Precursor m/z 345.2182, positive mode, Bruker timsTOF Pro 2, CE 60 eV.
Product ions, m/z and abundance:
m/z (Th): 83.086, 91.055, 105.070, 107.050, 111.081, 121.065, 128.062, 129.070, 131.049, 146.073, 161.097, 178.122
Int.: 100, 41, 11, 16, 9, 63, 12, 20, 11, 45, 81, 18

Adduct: [M+H]+
Formula: C20H28N2O3
Smiles: COc1ccc(C2CCN(C(=O)CNC(=O)CC3CCCC3)C2)cc1
